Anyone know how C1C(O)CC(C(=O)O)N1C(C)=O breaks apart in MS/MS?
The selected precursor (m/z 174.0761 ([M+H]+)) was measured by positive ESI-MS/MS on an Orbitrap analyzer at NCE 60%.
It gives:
41.039 5 C3H5+
43.018 16 C2H3O+
58.065 15 C3H8N+
68.049 84 C4H6N+
86.060 100 C4H8NO+
